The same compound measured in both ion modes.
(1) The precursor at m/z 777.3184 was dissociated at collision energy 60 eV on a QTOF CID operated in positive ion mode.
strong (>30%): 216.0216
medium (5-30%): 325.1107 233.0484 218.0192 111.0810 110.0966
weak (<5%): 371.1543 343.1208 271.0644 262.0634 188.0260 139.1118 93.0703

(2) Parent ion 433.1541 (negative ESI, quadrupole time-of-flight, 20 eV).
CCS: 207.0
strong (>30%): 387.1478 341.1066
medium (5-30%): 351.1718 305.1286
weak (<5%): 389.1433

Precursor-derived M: 388.1556 from 777.3184 as [2M+H]+; 388.1559 from 433.1541 as [M+HCOO]-.
{"formula": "C21H25ClN2O3", "fragments": "from the [2M+H]+ precursor, 325.1107 C19H18ClN2O+; 233.0484 C12H10ClN2O+; 216.0216 C12H7ClNO+; 111.0810 C7H11O+; 110.0966 C7H12N+", "smiles": "C1(O)(CNC(=O)c2cc(-c3ccccn3)ccc2Cl)CC(OCC)C1(C)C"}
